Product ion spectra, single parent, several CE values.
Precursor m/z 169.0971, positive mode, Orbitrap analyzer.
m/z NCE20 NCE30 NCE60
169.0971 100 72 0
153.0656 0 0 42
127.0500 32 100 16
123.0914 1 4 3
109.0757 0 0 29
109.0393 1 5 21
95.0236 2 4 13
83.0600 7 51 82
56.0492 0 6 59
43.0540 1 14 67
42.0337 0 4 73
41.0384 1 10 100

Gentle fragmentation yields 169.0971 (C8H13N2O2+) as the main ion, while stronger fragmentation makes 41.0384 (C3H5+) the main ion.
Which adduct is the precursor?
[M+H]+
Interpreted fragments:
153.0656 C7H9N2O2+, 127.0500 C5H7N2O2+, 109.0757 C6H9N2+, 109.0393 C5H5N2O+, 95.0236 C4H3N2O+, 83.0600 C4H7N2+, 43.0540 C3H7+, 41.0384 C3H5+
Which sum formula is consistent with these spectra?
C8H12N2O2
Any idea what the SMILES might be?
CC(C)c1cc(C(=O)O)n(C)n1
